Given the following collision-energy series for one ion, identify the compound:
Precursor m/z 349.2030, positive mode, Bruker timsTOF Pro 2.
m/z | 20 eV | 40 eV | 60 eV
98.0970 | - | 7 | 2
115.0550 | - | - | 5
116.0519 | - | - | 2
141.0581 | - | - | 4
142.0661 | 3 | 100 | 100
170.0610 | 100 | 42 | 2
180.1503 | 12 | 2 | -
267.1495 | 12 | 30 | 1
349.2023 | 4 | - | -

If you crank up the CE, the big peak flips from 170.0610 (C11H8NO+) to 142.0661 (C10H8N+).
How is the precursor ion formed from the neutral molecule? [M+H]+. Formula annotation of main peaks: 267.1495 C17H19N2O+; 180.1503 C10H18N3+; 170.0610 C11H8NO+; 142.0661 C10H8N+. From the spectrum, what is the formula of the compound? C21H24N4O. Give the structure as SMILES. Cc1cnn(CC2CCCCN2C(=O)Cc2cccc3cccnc23)c1.
